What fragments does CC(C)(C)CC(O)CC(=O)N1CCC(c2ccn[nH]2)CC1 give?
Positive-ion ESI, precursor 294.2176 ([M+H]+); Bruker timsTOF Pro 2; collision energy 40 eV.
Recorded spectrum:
big peaks [above 30% of base peak]: 152.118
mid-size peaks [5-30%]: 150.103 135.092 178.098 95.061
small peaks [below 5%]: 81.045 83.086 123.092 97.102 109.076 107.061
Collision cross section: 176.4
